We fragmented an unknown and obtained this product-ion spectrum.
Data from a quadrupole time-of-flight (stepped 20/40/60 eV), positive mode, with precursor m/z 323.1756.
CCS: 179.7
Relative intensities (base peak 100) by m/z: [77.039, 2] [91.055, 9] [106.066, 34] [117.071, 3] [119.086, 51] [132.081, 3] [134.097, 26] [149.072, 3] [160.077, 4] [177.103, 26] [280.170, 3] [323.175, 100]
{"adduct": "[M+H]+", "precursor_ion": "C20H23N2O2+", "fragments": "177.103 C10H13N2O+; 134.097 C9H12N+; 119.086 C9H11+; 106.066 C7H8N+; 91.055 C7H7+", "diagnostic_ions": "91.055 = benzyl/tropylium, 77.039 = phenyl", "formula": "C20H22N2O2", "groups": "amide; benzene ring", "smiles": "C1CCN(C(=O)Cc2cc(C)ccc2C)c2cccc(C(N)=O)c21"}
